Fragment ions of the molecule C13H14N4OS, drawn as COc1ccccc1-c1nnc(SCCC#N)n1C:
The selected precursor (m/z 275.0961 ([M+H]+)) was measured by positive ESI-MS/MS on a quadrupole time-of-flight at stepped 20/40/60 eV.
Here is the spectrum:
[77.0386, 2%] [104.0500, 4%] [119.0369, 3%] [120.0449, 4%] [132.0448, 3%] [132.0686, 3%] [133.0526, 4%] [134.0594, 21%] [148.0636, 5%] [190.0443, 17%] [206.0389, 26%] [207.0465, 23%] [208.0444, 5%] [222.0706, 100%] [224.0672, 6%] [275.0965, 26%]
